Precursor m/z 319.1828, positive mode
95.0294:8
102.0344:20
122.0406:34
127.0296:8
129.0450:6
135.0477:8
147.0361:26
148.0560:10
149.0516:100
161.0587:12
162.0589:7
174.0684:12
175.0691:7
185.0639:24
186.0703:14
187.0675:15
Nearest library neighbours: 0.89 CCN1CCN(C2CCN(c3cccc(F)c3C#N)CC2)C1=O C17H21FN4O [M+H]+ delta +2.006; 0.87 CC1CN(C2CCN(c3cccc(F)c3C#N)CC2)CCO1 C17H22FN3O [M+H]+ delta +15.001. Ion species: [M+H]+. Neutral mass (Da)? 318.1744. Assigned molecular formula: C18H23FN2O2. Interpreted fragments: 149.0516 C8H6FN2+; 147.0361 C8H4FN2+; 122.0406 C7H5FN+. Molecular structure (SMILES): N#Cc1c(F)cccc1N1CCC(OCC2CCCCO2)CC1. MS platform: Bruker timsTOF Pro 2. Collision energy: 60 eV. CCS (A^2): 168.5.
